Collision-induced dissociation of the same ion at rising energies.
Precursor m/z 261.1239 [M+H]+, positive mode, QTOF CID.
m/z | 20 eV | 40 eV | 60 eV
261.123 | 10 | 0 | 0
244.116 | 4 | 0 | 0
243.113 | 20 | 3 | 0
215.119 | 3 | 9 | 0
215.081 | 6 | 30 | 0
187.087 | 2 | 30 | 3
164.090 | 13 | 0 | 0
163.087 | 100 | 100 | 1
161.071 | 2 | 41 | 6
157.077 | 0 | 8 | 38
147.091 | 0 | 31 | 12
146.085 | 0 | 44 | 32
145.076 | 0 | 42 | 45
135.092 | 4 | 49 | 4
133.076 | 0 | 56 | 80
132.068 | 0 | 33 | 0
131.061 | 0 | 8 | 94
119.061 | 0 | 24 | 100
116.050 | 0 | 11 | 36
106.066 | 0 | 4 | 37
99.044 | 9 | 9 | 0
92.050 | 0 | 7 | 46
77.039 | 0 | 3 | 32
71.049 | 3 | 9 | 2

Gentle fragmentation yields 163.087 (C9H11N2O+) as the main ion, while stronger fragmentation makes 119.061 (C7H7N2+) the main ion.
1. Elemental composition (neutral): C14H16N2O3
2. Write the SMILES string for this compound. CN1C(=O)CN(C(=O)C2CCOC2)c2ccccc21
